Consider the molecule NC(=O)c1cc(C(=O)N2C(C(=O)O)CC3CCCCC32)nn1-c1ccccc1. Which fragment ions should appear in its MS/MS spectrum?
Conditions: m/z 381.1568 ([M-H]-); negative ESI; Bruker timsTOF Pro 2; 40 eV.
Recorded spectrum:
tall, over 30%: [219.1139 143.0611 [C9H7N2-]]
medium, 5 to 30%: [116.0507 294.1604 [C18H20N3O-] 338.1483 [C19H20N3O3-] 337.1628 [C19H21N4O2-] 141.0456 [C9H5N2-]]
short, up to 5%: [92.0498 [C6H6N-]]
